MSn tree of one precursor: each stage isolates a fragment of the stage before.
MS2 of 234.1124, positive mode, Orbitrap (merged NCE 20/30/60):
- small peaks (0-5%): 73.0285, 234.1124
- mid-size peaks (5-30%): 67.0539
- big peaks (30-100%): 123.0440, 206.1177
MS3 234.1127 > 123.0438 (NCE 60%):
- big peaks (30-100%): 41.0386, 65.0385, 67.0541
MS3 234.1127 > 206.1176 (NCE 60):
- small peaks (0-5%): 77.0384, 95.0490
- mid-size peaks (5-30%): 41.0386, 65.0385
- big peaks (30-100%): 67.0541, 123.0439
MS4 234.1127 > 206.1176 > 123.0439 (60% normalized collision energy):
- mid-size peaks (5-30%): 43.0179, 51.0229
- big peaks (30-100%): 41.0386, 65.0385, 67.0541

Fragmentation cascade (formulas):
C13H16NO3+ -(C6H9NO)-> C7H7O2+
C13H16NO3+ -(CO)-> C12H16NO2+ -(C5H9N)-> C7H7O2+
1. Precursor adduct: [M+H-H2O]+
2. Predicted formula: C13H17NO4
3. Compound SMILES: Cc1cc(C)c(C(=O)N2CCCCC2C(=O)O)o1
